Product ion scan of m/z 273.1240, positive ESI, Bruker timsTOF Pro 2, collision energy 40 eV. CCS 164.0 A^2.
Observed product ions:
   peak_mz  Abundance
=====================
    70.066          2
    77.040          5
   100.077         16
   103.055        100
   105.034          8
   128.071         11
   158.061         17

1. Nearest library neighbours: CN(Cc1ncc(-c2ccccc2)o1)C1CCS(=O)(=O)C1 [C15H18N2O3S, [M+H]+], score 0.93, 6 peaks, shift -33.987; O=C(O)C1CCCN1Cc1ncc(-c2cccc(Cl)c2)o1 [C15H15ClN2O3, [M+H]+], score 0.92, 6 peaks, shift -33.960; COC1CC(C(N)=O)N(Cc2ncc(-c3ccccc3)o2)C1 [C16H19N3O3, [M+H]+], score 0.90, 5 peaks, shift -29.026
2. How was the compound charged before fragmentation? [M+H]+
3. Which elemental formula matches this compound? C15H16N2O3
4. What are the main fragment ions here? 158.061 C10H8NO+; 128.071 C6H10NO2+; 100.077 C5H10NO+
5. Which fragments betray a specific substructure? 77.040 = phenyl
6. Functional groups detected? carboxylic acid; tertiary amine; benzene ring; pyrrolidine
7. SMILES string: O=C(O)C1CCCN1Cc1ncc(-c2ccccc2)o1
